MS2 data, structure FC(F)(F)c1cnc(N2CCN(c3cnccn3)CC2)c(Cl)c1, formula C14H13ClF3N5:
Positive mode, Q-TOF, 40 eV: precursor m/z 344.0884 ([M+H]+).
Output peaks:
- 223.0247 <100.0> [C8H7ClF3N2+]
- 122.0718 <41.3> [C6H8N3+]
- 149.0830 <14.0> [C7H9N4+]
- 95.0610 <12.4>
- 148.0874 <12.3> [C8H10N3+]
- 196.0141 <9.0>
- 81.0454 <8.2> [C4H5N2+]
- 203.0185 <7.6> [C8H6ClF2N2+]
- 82.0530 <7.5> [C4H6N2+]
- 221.0092 <6.8> [C8H5ClF3N2+]
- 235.0247 <6.5> [C9H7ClF3N2+]
- 247.0249 <6.2> [C10H7ClF3N2+]
- 197.0102 <5.1> [C6H5ClF3N2+]
- 249.0409 <5.0> [C10H9ClF3N2+]
- 179.9829 <4.6> [C6H2ClF3N+]
- 187.0481 <4.4> [C8H6F3N2+]
- 176.0078 <4.3>
- 324.0826 <3.6> [C14H13ClF2N5+]
- 255.0244 <3.2>
